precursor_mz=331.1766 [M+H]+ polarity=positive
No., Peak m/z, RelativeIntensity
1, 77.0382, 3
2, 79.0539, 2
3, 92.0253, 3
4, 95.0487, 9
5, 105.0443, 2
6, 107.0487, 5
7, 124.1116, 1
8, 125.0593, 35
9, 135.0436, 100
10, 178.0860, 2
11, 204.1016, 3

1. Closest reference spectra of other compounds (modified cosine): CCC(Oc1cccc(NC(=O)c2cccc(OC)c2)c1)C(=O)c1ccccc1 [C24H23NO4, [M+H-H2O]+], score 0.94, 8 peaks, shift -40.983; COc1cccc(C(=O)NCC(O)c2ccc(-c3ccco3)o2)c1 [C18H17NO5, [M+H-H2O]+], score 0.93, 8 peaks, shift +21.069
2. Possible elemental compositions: C17H22N4O3 (+0.4 ppm), C9H26N6O5S (+2.4 ppm), C12H25F3N4OS (-2.4 ppm), C15H27N2O4P (-4.6 ppm); 20 CHNOPSFCl formulas within 5 ppm
3. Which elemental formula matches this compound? C17H22N4O3
4. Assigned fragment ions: 204.1016 C12H14NO2+; 135.0436 C8H7O2+; 107.0487 C7H7O+; 95.0487 C6H7O+
5. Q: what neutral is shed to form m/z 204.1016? C5H9N3O
6. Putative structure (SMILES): COc1cccc(C(=O)N2CCN(C(C)c3nc(C)no3)CC2)c1
7. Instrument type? Orbitrap ID-X
8. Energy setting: 60% (normalized)
